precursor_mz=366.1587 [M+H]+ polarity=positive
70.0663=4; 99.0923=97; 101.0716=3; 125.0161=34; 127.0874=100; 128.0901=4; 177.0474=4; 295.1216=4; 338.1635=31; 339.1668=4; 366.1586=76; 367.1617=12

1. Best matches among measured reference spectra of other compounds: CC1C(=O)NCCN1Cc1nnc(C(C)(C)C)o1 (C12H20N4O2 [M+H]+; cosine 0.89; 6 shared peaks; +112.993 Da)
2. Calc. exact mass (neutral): 365.1506
3. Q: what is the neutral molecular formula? C18H24ClN3O3
4. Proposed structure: CN1CCN(CC(=O)NC2(Cc3ccc(Cl)cc3)CCOC2)CC1=O
5. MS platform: Bruker timsTOF Pro 2
6. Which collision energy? stepped 20/40/60 eV
7. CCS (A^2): 186.9
